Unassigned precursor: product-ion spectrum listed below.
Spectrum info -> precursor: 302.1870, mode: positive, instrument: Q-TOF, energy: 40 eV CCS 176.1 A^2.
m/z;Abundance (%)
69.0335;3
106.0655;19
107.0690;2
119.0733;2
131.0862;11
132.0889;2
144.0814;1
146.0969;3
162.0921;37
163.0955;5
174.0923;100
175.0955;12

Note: [M+H]+ assumed; M = 302.1870 - 1.0073 = 301.1797 Da.
Searched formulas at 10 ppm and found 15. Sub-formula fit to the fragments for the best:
C17H23N3O2 +2.3 ppm, 90%
C12H24ClN7 +5.2 ppm, 80%
C10H20FN9O +7.4 ppm, 90%
Tie-break: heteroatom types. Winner C17H23N3O2 (+2.3 ppm, RDBE 8); runner-up C10H20FN9O needs more element kinds.
Assign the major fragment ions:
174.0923 C11H12NO+, loss of C6H12N2O
162.0921 C10H12NO+, loss of C7H12N2O
146.0969 C10H12N+, loss of C7H12N2O2
131.0862 C10H11+, loss of C7H13N3O2
106.0655 C7H8N+, loss of C10H16N2O2
69.0335 C4H5O+, loss of C13H19N3O
Substructure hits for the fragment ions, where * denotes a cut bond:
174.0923 *Cc1ccc(N2CCCC2=O)cc1
162.0921 *c1ccc(N2CCCC2=O)cc1
106.0655 *NCc1ccc(*)cc1
69.0335 *CCCC(*)=O
It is 3-cyclopentyl-1-{[4-(2-oxopyrrolidin-1-yl)phenyl]methyl}urea, C17H23N3O2; SMILES string O=C(NCc1ccc(N2CCCC2=O)cc1)NC1CCCC1.
